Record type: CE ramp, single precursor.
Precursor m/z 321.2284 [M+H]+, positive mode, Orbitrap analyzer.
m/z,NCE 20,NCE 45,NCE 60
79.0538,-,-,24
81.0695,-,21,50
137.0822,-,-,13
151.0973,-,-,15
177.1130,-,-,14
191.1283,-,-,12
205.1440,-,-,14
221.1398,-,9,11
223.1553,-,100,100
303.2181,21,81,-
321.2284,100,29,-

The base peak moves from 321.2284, C17H29N4O2+, at the lowest energy to 223.1553, C11H19N4O+, at the highest.
Which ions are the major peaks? 303.2181 C17H27N4O+; 223.1553 C11H19N4O+; 221.1398 C11H17N4O+; 205.1440 C11H17N4+; 191.1283 C10H15N4+; 177.1130 C9H13N4+; 151.0973 C7H11N4+; 137.0822 C6H9N4+. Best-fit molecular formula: C17H28N4O2. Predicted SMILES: CN(CC1(O)CCCC1)c1cc(N2CCCC(CO)C2)ncn1.
